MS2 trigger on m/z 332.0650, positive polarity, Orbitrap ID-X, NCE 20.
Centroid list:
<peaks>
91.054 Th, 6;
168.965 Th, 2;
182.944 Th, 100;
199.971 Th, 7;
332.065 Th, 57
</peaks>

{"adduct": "[M+H]+", "formula": "C17H18BrNO", "smiles": "O=C(NCCCCc1ccccc1)c1cccc(Br)c1"}
